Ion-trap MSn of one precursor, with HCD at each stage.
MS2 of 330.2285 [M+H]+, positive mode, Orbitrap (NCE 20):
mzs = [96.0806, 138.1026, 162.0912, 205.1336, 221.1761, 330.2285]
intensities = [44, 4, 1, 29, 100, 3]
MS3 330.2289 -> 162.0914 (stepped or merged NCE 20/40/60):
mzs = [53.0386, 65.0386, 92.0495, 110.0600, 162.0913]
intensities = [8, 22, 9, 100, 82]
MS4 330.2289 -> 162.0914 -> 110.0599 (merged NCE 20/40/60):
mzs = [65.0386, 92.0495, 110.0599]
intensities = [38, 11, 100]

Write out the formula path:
C18H28N5O+ -(C8H16N4)-> C10H12NO+ -(C4H4)-> C6H8NO+
{"formula": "C18H27N5O", "smiles": "Cc1cccnc1OC1CCN(Cc2nnc(C(C)C)n2C)CC1"}
